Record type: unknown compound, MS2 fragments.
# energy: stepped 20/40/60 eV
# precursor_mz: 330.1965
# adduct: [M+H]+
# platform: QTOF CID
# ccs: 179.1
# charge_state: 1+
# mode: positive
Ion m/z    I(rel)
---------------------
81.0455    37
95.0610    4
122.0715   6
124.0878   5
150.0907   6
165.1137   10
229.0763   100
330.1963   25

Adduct [M+H]+ -> M = 330.1965 - 1.0073 = 329.1892 Da
Elemental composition C14H27N5O2S (+2.1 ppm, RDBE 4), picked from 24 formulas within 10 ppm.
Major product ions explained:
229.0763 C8H13N4O2S+, loss of C6H15N
165.1137 C8H13N4+, loss of C6H15NO2S
124.0878 C6H10N3+, loss of C8H18N2O2S
122.0715 C6H8N3+, loss of C8H20N2O2S
81.0455 C4H5N2+, loss of C10H23N3O2S
Fragment-to-structure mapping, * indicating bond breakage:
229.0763 *S(=O)(=O)N1CCN(Cc2ccn[nH]2)CC1
165.1137 *N1CCN(Cc2ccn[nH]2)CC1
81.0455 *Cc1ccn[nH]1
Conclusion: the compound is CCCN(CCC)S(=O)(=O)N1CCN(Cc2ccn[nH]2)CC1, formula C14H27N5O2S.
